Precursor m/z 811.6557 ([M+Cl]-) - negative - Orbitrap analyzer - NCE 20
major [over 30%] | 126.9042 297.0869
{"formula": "C15H11I4NO4", "rdbe": "9", "class": "Carboxylic acids and derivatives / Amino acids, peptides, and analogues", "smiles": "NC(Cc1cc(I)c(Oc2cc(I)c(O)c(I)c2)c(I)c1)C(=O)O", "name": "L-thyroxine", "reported_from": "Homo sapiens"}
